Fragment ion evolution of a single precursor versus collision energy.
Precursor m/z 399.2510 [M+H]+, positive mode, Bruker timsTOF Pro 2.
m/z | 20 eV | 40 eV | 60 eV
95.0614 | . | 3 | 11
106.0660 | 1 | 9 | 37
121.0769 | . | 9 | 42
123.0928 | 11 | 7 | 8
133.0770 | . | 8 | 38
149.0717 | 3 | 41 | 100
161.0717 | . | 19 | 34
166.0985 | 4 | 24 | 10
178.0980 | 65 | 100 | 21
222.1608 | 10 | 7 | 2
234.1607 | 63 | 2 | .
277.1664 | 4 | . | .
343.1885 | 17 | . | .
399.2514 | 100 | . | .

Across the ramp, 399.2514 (C21H31N6O2+) is the base peak at the low end and 149.0717 (C8H9N2O+) at the high end.
{"fragments": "343.1885 C17H23N6O2+, 234.1607 C13H20N3O+, 178.0980 C9H12N3O+, 166.0985 C8H12N3O+, 161.0717 C9H9N2O+, 149.0717 C8H9N2O+, 133.0770 C8H9N2+, 123.0928 C7H11N2+", "formula": "C21H30N6O2", "smiles": "CC(NC(=O)NCC1CC(=O)N(C(C)(C)C)C1c1cnn(C)c1)c1cccnc1"}
